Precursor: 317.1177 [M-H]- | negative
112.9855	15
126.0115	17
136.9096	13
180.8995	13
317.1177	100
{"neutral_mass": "318.1247", "formula": "C16H19ClN4O", "smiles": "c1cccc(Cl)c1N1CCN(c2nc(=O)cc(CC)[nH]2)CC1", "instrument": "Orbitrap ID-X", "collision_energy": "NCE 20%"}
